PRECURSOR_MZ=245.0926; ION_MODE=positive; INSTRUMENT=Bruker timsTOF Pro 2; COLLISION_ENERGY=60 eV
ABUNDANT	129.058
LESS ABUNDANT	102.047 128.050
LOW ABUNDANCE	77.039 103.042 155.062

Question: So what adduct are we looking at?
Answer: [M+H]+
Question: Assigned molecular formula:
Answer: C13H12N2O3
Question: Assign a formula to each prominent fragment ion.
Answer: 155.062 C10H7N2+, 129.058 C9H7N+, 128.050 C9H6N+, 77.039 C6H5+
Question: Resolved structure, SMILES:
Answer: CC(NC(=O)c1ccc2ncccc2c1)C(=O)O
Question: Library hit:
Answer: 2-[(quinolin-6-yl)formamido]propanoic acid
